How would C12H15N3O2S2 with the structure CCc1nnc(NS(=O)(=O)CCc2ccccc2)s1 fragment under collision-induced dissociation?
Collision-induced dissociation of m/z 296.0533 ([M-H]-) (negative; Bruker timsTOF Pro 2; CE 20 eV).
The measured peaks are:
104.976,0.021 127.021,0.045 128.029,0.886 [C4H6N3S-] 201.004,0.026 201.009,0.023 209.039,0.556 296.053,1.000 [C12H14N3O2S2-]
CCS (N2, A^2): 169.7
